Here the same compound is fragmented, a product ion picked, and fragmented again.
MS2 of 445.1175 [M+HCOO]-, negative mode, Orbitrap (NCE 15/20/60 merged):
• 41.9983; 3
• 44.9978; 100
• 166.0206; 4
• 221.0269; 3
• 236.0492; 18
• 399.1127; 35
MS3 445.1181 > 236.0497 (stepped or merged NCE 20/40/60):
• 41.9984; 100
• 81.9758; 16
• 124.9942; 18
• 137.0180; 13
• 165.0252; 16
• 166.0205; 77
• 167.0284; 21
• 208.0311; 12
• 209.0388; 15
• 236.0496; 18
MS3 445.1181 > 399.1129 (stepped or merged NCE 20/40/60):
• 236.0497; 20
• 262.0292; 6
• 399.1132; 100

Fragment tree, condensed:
C20H21N4O6S- -(C10H11NO4)-> C10H10N3O2S-
C20H21N4O6S- -(CH2O2)-> C19H19N4O4S-
Formula: C19H20N4O4S
Smiles: COc1cccc(CNC(=O)Cn2ncc3c(c2=O)N(C2CC2)C(=O)CS3)c1
